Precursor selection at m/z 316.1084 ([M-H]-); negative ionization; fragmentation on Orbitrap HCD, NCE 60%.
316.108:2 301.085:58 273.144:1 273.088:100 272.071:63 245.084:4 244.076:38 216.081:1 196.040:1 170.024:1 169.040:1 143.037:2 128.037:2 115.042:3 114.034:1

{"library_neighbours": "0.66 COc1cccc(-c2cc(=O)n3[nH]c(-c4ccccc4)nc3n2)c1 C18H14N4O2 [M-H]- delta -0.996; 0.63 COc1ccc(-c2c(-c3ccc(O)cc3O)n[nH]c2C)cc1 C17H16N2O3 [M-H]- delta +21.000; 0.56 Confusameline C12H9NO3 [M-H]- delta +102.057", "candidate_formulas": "C19H15N3O2 (-2.4 ppm), C12H12FN9O (+2.5 ppm), C12H20F4NO2P (-3.5 ppm), C12H20FN5S2 (+4.0 ppm), C13H20ClF4NO (-4.0 ppm); 25 CHNOPSFCl formulas within 5 ppm", "formula": "C19H15N3O2", "fragments": "301.085 C18H11N3O2-", "smiles": "COc1cccc(-c2cc3nc(-c4ccccc4)cc(=O)n3[nH]2)c1"}
